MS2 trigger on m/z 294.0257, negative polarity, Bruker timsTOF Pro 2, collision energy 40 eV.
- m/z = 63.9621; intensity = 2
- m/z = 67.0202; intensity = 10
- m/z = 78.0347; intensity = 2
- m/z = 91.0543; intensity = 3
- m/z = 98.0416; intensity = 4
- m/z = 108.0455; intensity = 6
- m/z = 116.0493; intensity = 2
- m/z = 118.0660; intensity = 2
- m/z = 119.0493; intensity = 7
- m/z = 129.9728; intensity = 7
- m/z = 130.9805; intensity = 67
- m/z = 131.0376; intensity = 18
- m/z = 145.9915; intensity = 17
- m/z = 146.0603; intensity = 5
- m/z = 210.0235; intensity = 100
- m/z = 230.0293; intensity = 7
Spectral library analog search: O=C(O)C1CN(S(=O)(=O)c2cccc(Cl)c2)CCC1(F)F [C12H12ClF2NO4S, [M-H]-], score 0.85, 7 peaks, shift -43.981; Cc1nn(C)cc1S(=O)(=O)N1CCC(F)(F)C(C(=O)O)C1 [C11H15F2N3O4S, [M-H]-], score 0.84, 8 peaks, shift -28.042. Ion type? [M-H]-. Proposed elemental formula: C10H11F2NO5S. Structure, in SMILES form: O=C(O)C1CN(S(=O)(=O)c2ccoc2)CCC1(F)F.
